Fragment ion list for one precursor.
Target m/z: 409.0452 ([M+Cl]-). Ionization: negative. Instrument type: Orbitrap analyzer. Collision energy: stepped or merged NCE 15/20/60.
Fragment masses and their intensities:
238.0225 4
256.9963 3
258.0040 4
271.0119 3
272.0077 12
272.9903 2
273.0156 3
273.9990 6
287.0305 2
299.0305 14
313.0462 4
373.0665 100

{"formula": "C15H14ClF3N4O2", "smiles": "Cc1[nH]c2c(N3CCOC(CO)C3)c(C#N)c(C(F)(F)F)nc2c1Cl"}
